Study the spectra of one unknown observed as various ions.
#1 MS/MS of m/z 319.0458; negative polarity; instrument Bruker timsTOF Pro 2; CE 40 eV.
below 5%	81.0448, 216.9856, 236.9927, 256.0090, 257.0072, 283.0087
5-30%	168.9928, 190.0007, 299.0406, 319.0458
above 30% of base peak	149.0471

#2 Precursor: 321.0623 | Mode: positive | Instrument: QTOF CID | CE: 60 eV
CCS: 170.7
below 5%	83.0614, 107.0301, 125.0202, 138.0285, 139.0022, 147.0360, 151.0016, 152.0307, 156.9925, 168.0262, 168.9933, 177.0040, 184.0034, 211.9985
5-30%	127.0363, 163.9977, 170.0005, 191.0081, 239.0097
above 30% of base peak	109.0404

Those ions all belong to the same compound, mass 320.0531 from 319.0458 as [M-H]-; 320.0550 from 321.0623 as [M+H]+.
FORMULA	C14H10F2N4OS
FRAGMENTS	from the [M-H]- precursor, 299.0406 C14H8FN4OS-; 190.0007 C9H3FN2S-; 81.0448 C4H5N2-
SMILES	Cn1nccc1C(=O)Nc1nc(-c2cc(F)ccc2F)cs1
